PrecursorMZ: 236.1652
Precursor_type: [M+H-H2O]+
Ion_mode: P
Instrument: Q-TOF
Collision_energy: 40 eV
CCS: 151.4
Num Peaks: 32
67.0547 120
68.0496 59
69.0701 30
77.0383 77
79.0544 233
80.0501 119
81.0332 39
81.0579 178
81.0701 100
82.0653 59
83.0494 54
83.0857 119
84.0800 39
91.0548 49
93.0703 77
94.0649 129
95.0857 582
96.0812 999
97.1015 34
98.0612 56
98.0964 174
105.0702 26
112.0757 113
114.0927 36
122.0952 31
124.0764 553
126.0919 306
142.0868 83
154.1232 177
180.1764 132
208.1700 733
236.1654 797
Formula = C14H23NO3
Smiles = C12(CCCCC1)CN(C(=O)C(C)(O)C=C)CCO2
